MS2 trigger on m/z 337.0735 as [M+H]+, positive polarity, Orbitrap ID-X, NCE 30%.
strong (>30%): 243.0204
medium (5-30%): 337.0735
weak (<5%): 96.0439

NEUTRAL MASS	336.0666
CANDIDATE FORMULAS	C19H13ClN2O2 (-1.0 ppm), C11H16F4O5S (+2.3 ppm), C13H18Cl2F4O (-2.6 ppm), C14H16ClF3N2S (-3.7 ppm), C20H8N4O2 (+4.5 ppm); 54 CHNOPSFCl formulas within 5 ppm
FORMULA	C19H13ClN2O2
FRAGMENTS	243.0204 C14H8ClO2+
SMILES	O=C(Nc1ccncc1)c1ccccc1C(=O)c1ccc(Cl)cc1
